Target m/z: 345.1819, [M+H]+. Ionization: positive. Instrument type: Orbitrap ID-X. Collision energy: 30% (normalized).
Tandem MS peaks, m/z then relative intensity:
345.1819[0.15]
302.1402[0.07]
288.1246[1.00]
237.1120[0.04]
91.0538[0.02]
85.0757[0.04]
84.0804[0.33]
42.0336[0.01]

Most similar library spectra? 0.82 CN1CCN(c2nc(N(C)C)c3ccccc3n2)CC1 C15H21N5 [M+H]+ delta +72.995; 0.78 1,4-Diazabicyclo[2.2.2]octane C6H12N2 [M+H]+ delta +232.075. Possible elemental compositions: C20H20N6 (-0.9 ppm), C9H25FN8O3S (-2.4 ppm), C18H29ClO4 (-2.4 ppm); 27 CHNOPSFCl formulas within 5 ppm. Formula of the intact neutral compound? C20H20N6. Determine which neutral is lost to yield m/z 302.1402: C2H5N. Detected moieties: tertiary amine; benzene ring; piperazine; pyrimidine. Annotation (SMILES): CN1CCN(c2nc3ccccc3c3nc(-c4ccccc4)nn23)CC1.
